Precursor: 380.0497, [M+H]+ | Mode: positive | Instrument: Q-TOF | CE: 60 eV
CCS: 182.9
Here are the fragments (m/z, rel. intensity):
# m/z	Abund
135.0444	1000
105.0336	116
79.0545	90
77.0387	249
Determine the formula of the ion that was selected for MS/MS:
C17H19BrNO4+
How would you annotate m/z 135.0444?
C8H7O2+
Formula:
C17H18BrNO4
Degree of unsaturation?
9
Translate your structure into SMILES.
OC(CNCc1ccc2c(c1)OCO2)COc1ccc(Br)cc1
Compound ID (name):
1-{[(1,3-dioxaindan-5-yl)methyl]amino}-3-(4-bromophenoxy)propan-2-ol
